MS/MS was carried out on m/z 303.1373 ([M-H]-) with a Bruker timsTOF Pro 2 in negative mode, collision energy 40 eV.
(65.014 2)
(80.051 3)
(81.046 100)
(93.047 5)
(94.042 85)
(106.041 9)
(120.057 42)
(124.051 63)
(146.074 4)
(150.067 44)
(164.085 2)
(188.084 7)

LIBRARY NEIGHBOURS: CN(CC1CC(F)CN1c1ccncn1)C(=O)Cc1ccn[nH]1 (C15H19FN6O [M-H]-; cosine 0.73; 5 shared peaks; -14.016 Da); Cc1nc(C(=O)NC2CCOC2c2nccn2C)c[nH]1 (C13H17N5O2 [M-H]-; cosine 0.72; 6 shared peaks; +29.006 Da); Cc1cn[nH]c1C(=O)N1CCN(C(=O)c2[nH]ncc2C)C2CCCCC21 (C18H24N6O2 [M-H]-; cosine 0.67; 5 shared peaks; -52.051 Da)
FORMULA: C14H17FN6O
FRAGMENTS: 188.084 C10H10N3O-, 150.067 C7H8N3O-, 124.051 C5H6N3O-, 120.057 C6H6N3-, 106.041 C5H4N3-, 81.046 C4H5N2-
NAME: N-{[(2S,4S)-4-fluoro-1-(pyridazin-3-yl)pyrrolidin-2-yl]methyl}-2-methyl-1H-imidazole-4-carboxamide
SMILES: Cc1nc(C(=O)NCC2CC(F)CN2c2cccnn2)c[nH]1
